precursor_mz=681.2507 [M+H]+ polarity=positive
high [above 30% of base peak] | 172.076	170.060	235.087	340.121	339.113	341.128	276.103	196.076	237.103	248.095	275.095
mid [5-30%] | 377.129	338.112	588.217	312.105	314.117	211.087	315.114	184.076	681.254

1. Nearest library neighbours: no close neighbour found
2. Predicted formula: C44H32N4O4
3. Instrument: Orbitrap ID-X
4. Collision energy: NCE 60
